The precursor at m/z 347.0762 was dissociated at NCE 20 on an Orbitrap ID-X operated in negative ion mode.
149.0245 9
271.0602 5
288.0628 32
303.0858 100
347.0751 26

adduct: [M-H]-
candidate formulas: C10H17Cl2F3N6 (-2.6 ppm), C10H21FN2O6S2 (+2.8 ppm), C17H16O8 (-3.0 ppm); 58 CHNOPSFCl formulas within 5 ppm
formula: C17H16O8
fragments: 303.0858 C16H15O6-, 288.0628 C15H12O6-, 271.0602 C15H11O5-, 149.0245 C8H5O3-
class: Diphenylethers
groups: carboxylic acid; ester; phenol; methoxy; benzene ring
smiles: COC(=O)c1cc(OC)cc(O)c1Oc1cc(C)cc(O)c1C(=O)O
